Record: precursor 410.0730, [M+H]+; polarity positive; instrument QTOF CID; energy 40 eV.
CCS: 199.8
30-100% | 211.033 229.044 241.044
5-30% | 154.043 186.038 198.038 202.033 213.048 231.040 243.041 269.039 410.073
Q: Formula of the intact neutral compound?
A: C21H16ClN3O2S
Q: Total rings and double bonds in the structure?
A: 15
Q: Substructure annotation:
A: amide, benzene ring, thiophene, pyrimidine, aryl chloride
Q: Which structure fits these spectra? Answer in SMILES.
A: c1(=O)c2c(-c3ccccc3)csc2ncn1CC(=O)Nc1cc(Cl)ccc1C
